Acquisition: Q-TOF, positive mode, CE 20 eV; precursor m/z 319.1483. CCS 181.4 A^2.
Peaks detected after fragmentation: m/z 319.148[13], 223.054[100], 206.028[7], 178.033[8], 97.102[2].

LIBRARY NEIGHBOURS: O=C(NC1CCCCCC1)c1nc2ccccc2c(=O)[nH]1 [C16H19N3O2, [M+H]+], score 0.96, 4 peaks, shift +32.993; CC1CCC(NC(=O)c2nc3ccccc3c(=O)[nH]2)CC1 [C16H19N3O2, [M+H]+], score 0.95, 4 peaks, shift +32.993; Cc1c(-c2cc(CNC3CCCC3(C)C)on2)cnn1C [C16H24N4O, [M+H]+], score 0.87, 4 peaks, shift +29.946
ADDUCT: [M+H]+
NEUTRAL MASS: 318.1402
FORMULA: C17H22N2O2S
PRECURSOR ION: C17H23N2O2S+
FRAGMENTS: 223.054 C10H11N2O2S+; 206.028 C10H8NO2S+; 178.033 C9H8NOS+
SMILES: Cc1oc(-c2ccsc2)nc1CC(=O)NC1(C)CCCCC1
